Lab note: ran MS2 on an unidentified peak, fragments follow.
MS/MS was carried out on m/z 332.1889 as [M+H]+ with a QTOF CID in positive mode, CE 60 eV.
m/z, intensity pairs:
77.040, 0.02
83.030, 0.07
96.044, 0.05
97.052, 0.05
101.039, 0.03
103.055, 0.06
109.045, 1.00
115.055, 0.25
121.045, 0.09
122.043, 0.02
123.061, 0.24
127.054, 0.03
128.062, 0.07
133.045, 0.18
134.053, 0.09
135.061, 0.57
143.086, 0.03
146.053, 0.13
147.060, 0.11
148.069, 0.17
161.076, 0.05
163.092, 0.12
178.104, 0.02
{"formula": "C17H22FN5O", "smiles": "CCn1cc(CNC(=O)N2CC(C)CC2c2cccc(F)c2)nn1"}
